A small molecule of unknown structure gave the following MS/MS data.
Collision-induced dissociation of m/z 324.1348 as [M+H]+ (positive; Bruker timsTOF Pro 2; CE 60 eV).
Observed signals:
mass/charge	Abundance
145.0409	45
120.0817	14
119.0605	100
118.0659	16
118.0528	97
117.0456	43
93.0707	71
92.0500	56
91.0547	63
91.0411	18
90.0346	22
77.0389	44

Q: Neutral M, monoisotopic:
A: 323.1270
Q: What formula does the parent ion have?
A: C18H18N3O3+
Q: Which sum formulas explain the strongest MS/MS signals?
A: 145.0409 C8H5N2O+; 119.0605 C7H7N2+; 118.0659 C8H8N+; 118.0528 C7H6N2+; 117.0456 C7H5N2+; 93.0707 C7H9+; 91.0547 C7H7+; 77.0389 C6H5+
Q: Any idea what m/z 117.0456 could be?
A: C7H5N2+
Q: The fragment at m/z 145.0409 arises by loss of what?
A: C10H13NO2
Q: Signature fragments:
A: 91.0547 = benzyl/tropylium; 77.0389 = phenyl
Q: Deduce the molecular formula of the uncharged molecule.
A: C18H17N3O3
Q: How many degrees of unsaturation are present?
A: 12
Q: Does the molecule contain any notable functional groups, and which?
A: carboxylic acid, amide, benzene ring, pyrazole
Q: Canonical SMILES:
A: Cc1ccccc1C(CC(=O)O)NC(=O)c1ccc2[nH]ncc2c1
